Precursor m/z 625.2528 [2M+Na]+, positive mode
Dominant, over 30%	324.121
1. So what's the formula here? C17H19NO4
2. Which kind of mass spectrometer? Bruker timsTOF Pro 2
3. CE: 20 eV
4. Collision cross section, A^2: 244.8
